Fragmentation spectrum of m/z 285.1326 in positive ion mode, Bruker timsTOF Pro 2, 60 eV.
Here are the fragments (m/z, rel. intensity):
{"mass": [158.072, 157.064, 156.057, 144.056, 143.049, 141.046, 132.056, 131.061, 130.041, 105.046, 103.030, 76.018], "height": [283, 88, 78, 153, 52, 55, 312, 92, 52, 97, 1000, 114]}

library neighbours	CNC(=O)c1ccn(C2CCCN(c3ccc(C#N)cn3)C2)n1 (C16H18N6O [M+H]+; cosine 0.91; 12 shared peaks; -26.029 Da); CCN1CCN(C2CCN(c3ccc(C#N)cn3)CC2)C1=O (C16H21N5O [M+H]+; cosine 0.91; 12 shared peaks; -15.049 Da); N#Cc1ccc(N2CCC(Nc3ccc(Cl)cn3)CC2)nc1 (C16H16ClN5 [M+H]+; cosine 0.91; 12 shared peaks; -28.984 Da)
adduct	[M+H]+
candidate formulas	C13H15F3N4 (+1.6 ppm), C8H13FN10O (-1.6 ppm), C11H12N10 (+2.4 ppm), C7H18ClFN8O (-8.1 ppm), C10H24N2O3S2 (+8.8 ppm); 24 CHNOPSFCl formulas within 10 ppm
formula	C13H15F3N4
fragments	158.072 C9H8N3+; 144.056 C8H6N3+; 132.056 C7H6N3+; 103.030 C6H3N2+; 76.018 C5H2N+
smiles	N#Cc1ccc(N2CCCC(NCC(F)(F)F)C2)nc1
name	6-{3-[(2,2,2-trifluoroethyl)amino]piperidin-1-yl}pyridine-3-carbonitrile
